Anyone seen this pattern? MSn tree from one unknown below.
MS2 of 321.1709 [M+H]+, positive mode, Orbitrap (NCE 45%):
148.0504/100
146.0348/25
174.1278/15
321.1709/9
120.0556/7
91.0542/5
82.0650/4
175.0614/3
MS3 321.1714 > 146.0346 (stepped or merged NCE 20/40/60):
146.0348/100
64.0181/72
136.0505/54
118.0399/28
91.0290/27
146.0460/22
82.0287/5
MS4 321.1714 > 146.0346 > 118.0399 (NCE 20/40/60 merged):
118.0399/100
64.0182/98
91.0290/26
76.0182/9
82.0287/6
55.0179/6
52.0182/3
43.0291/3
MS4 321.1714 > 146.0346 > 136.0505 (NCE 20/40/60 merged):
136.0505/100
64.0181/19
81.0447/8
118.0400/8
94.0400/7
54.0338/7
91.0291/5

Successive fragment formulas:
C19H21N4O+ -(C12H17N)-> C7H4N3O+ -(CO)-> C6H4N3+
Question: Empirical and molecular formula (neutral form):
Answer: C19H20N4O
Question: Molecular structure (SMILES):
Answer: CC1CN(C(=O)c2cnc3nc[nH]c3c2)CCC1c1ccccc1
